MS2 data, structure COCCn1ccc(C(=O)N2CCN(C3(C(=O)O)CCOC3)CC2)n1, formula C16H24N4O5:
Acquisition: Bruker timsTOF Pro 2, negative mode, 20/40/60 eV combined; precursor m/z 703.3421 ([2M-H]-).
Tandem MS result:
#	MZ	intensity
1	82.0668	3
2	351.1668	100
Collision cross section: 252.4
